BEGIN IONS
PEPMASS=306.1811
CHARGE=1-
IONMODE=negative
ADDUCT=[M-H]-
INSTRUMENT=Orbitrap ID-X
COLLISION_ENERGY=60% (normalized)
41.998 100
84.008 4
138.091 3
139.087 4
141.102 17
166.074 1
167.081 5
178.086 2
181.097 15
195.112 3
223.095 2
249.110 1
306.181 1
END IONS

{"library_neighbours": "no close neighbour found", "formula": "C16H25N3O3", "precursor_ion": "C16H24N3O3-", "smiles": "CC1CCCCC12NC(=O)N(CC(=O)NC1CCCC1)C2=O"}
